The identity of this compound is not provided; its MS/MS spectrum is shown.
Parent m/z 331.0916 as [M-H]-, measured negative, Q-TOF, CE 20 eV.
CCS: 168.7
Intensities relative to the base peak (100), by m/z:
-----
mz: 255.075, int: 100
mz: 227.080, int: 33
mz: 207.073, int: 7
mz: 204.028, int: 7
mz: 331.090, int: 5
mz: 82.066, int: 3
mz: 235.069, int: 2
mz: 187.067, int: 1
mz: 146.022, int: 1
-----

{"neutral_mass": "332.0984", "precursor_ion": "C14H14F3N2O4-", "fragments": "255.075 C12H10F3N2O-; 227.080 C11H10F3N2-", "formula": "C14H15F3N2O4", "rdbe": "7", "groups": "carboxylic acid; amide; methoxy; pyridine; pyrrolidine; trifluoromethyl", "smiles": "COCC1(C(=O)O)CCCN1C(=O)c1ccc(C(F)(F)F)cn1"}
